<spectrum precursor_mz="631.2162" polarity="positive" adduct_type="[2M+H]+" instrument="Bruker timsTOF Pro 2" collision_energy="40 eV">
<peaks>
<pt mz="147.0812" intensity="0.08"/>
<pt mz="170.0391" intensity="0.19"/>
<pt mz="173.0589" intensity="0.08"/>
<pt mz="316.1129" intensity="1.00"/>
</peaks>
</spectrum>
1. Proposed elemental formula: C16H17N3O2S
2. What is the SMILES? Cc1ccc2occ(CC(=O)Nc3nnc(C(C)C)s3)c2c1
